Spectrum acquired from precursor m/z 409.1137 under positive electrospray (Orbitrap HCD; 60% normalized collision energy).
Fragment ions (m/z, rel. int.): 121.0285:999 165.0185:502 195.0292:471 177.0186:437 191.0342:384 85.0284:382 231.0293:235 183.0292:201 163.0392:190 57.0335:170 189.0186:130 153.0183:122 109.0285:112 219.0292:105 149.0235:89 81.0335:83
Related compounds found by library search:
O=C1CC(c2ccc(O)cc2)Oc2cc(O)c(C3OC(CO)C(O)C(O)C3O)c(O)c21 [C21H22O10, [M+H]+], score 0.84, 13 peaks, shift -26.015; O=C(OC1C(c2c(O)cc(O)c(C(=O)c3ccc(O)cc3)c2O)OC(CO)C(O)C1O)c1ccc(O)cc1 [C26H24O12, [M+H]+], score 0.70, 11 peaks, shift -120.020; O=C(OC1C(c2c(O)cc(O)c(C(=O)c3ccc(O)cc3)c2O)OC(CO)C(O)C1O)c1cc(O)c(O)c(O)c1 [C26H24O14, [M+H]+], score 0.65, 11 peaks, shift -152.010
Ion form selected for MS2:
[M+H]+
Which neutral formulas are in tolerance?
C29H13FN2 (+0.4 ppm), C16H20F3N2O5P (+0.6 ppm), C19H20O10 (+1.9 ppm), C13H27ClFN2O5PS (+3.3 ppm), C14H21ClN4O8 (+4.0 ppm); 105 CHNOPSFCl formulas within 5 ppm
Anyone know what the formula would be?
C19H20O10
Give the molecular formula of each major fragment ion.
231.0293 C12H7O5+, 195.0292 C9H7O5+, 191.0342 C10H7O4+, 183.0292 C8H7O5+, 177.0186 C9H5O4+, 165.0185 C8H5O4+, 121.0285 C7H5O2+, 85.0284 C4H5O2+
RDBE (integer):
10
Biosynthetic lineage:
Polyketides; Phloroglucinols; Acyl phloroglucinols
Groups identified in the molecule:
ketone, phenol, alcohol, benzene ring
Please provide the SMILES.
O=C(c1ccc(O)cc1)c1c(O)cc(O)c(C2OC(CO)C(O)C(O)C2O)c1O
Common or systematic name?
Iriflophenone 3-C-glucoside
Which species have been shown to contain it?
Aquilaria sinensis
